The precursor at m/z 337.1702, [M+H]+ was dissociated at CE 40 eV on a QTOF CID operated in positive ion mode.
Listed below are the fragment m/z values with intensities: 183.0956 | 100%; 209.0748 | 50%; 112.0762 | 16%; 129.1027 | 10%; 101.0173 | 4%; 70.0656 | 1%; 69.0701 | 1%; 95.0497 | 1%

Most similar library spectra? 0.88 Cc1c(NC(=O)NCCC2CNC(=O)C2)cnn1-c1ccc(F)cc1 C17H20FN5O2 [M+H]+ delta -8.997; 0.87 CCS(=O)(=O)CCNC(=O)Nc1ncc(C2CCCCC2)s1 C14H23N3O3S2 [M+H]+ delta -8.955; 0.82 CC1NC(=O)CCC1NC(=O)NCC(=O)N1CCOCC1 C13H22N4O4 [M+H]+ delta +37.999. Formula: C16H24N4O2S. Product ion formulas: 209.0748 C10H13N2OS+, 183.0956 C9H15N2S+, 129.1027 C6H13N2O+, 112.0762 C6H10NO+, 101.0173 C3H5N2S+. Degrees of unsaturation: 7. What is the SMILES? NC(=O)CC1CC(NC(=O)Nc2ncc(C3CCCCC3)s2)C1.
